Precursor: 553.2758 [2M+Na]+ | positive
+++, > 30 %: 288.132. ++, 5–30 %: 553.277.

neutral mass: 265.1426
formula: C13H19N3O3
fragments: 288.132 C13H19N3NaO3+
instrument: Bruker timsTOF Pro 2
collision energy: 20 eV
ccs: 246.9
